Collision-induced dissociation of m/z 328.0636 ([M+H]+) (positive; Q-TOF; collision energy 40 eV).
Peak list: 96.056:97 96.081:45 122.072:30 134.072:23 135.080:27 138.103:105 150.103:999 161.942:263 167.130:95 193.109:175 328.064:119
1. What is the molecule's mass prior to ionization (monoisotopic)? 327.0557
2. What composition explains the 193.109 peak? C9H13N4O+
3. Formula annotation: C12H14ClN5O2S
4. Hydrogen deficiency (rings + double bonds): 8
5. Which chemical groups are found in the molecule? amide, aryl chloride
6. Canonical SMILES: O=C(NCc1nnc2n1CCCCC2)c1snc(O)c1Cl
